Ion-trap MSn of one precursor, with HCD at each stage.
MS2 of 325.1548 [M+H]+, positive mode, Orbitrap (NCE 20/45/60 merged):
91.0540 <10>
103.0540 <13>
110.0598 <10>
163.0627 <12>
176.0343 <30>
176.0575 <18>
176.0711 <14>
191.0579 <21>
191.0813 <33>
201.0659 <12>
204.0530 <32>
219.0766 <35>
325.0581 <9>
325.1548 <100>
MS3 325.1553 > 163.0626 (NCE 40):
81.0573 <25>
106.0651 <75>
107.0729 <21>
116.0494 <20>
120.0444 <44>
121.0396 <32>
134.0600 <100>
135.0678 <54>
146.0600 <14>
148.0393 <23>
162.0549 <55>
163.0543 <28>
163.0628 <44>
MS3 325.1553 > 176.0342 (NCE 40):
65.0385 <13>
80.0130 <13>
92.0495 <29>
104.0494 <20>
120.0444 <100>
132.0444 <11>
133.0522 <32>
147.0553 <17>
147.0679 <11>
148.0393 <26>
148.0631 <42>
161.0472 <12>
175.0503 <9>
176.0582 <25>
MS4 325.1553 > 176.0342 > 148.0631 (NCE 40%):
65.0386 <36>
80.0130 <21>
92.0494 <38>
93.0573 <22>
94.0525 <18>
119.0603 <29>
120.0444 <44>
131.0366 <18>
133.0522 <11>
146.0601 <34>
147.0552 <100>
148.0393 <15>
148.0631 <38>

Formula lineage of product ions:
C19H21N2O3+ -(C10H12NO)-> C9H9NO2+
C19H21N2O3+ -(C10H15N)-> C9H6NO3+
Formula	C19H20N2O3
Smiles	COc1ccc2c(c1OC)C(C)=NC(Cc1ccccc1)C(=O)N2
